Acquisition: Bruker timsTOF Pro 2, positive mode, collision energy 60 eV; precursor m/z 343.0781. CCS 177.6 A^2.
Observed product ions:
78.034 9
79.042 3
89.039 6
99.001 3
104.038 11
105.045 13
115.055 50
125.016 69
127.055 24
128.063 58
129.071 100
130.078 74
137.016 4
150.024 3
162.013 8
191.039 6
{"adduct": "[M+H]+", "fragments": "130.078 C10H10+; 129.071 C10H9+; 128.063 C10H8+; 127.055 C10H7+; 125.016 C5H5N2S+; 115.055 C9H7+; 89.039 C7H5+; 78.034 C5H4N+", "formula": "C17H15ClN4S", "groups": "aniline nitrogen; benzene ring; pyridine; pyrrolidine; aryl chloride", "smiles": "Clc1cccc(C2CCCN2c2nnc(-c3ccccn3)s2)c1"}
